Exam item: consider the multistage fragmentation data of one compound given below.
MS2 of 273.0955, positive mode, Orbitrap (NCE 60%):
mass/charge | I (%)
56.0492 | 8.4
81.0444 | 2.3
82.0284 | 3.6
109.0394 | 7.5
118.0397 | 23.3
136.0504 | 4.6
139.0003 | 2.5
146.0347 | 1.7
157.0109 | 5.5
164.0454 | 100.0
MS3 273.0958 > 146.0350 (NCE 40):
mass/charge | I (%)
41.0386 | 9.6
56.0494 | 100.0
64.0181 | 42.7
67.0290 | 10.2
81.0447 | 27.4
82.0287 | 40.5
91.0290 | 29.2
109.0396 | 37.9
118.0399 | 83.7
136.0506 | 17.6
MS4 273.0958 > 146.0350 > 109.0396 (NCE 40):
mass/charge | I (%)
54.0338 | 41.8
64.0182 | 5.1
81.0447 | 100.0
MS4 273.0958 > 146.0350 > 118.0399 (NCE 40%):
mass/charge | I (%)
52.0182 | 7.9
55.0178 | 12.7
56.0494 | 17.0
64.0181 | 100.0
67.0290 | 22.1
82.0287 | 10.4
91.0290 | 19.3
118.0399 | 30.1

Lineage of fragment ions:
C11H12F3N4O+ -(C4H8F3N)-> C7H4N3O+ -(CO)-> C6H4N3+
1. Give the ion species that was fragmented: [M+H]+
2. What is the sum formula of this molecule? C11H11F3N4O
3. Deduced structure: CCN(CC(F)(F)F)C(=O)c1cn2cccnc2n1
